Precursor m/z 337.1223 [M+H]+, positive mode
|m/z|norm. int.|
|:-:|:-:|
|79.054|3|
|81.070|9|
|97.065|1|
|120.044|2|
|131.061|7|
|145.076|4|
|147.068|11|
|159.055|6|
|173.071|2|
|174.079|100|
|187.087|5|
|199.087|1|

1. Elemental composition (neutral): C16H20N2O4S
2. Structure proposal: Cc1cnc(-c2cccc(NS(=O)(=O)CC3CCCCO3)c2)o1
3. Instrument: Bruker timsTOF Pro 2
4. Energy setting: 40 eV
5. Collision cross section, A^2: 183.7
